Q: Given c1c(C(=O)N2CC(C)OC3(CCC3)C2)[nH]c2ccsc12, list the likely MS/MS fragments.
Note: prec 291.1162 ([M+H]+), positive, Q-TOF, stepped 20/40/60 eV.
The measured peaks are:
(150.0016,100) "C7H4NOS+"
(142.1233,75) "C8H16NO+"
(291.1173,53) "C15H19N2O2S+"
(122.0064,39) "C6H4NS+"
(94.9957,18)
(124.1128,11) "C8H14N+"
(114.0920,4) "C6H12NO+"
(162.0377,3)
(190.0686,2)
(96.0815,2) "C6H10N+"
